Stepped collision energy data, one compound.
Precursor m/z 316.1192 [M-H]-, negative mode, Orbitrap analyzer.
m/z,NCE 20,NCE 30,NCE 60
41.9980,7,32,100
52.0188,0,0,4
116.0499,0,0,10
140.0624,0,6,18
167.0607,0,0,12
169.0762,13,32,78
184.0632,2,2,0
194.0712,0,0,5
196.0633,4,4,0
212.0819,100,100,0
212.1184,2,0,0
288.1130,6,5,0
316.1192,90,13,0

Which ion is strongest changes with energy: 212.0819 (C12H10N3O-) at the low end, 41.9980 (CNO-) at the high end.
{"fragments": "212.0819 C12H10N3O-, 169.0762 C11H9N2-, 167.0607 C11H7N2-, 41.9980 CNO-", "formula": "C18H15N5O", "smiles": "O=C(NN=Cc1cccnc1)c1[nH]nc2c1CCc1ccccc1-2", "name": "N'-(3-pyridinylmethylene)-4,5-dihydro-1H-benzo[g]indazole-3-carbohydrazide"}
